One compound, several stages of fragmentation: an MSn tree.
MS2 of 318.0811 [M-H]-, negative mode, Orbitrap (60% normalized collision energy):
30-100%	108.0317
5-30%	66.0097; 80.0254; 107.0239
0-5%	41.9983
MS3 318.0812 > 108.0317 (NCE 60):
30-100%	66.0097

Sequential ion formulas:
C14H10F2N5O2- -(C11H8F2O2)-> C3H2N5-
1. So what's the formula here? C14H11F2N5O2
2. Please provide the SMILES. FC(F)C1Oc2ccccc2CC1c1nc(-c2ncn[nH]2)no1
